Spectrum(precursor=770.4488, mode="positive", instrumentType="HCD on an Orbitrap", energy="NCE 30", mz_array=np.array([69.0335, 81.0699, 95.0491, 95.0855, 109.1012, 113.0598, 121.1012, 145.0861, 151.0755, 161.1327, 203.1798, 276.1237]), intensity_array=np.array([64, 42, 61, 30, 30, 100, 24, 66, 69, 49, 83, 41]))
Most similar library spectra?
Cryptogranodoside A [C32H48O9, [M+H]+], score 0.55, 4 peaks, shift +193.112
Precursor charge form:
[M+H]+
Neutral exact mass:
769.4401
Formula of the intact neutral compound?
C43H63NO11
Which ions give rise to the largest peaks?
151.0755 C9H11O2+, 145.0861 C7H13O3+, 113.0598 C6H9O2+
Loss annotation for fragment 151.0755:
C34H53NO9
DBE:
13
Can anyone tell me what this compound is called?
selamectin
Canonical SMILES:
COC1CC(OC2C(C)=CCC3CC(CC4(CCC(C)C(C5CCCCC5)O4)O3)OC(=O)C3C=C(C)C(=NO)C4OCC(=CC=CC2C)C34O)OC(C)C1O
